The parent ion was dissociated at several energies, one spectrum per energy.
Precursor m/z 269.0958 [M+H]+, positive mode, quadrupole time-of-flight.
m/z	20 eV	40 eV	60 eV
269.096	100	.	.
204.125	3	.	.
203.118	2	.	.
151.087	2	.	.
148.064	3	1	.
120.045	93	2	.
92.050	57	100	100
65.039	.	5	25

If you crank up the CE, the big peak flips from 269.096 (C12H17N2O3S+) to 92.050 (C6H6N+).
1. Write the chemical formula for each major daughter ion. 120.045 C7H6NO+; 92.050 C6H6N+; 65.039 C5H5+
2. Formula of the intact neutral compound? C12H16N2O3S
3. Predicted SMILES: Cc1cccc(C(=O)N(C)C2CCS(=O)(=O)C2)n1
4. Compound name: N-(1,1-dioxo-1lambda6-thiolan-3-yl)-N,6-dimethylpyridine-2-carboxamide
